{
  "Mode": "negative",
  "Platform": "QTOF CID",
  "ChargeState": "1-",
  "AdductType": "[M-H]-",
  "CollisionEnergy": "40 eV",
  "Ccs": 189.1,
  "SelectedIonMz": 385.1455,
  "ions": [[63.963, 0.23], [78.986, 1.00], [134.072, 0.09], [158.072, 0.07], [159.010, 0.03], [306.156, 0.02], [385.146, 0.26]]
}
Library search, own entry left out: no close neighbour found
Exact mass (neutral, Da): 386.1525
Formula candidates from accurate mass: C18H22N6O2S (+0.7 ppm), C13H17F3N10O (-2.9 ppm), C18H24F6S (+6.4 ppm), C23H21F3O2 (+8.8 ppm); 116 CHNOPSFCl formulas within 10 ppm
Formula: C18H22N6O2S
RDBE: 11
Proposed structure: Cc1ccc2ncnc(N3CCCC(c4n[nH]cc4NS(C)(=O)=O)C3)c2c1
Common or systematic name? N-{3-[1-(6-methylquinazolin-4-yl)piperidin-3-yl]-1H-pyrazol-4-yl}methanesulfonamide
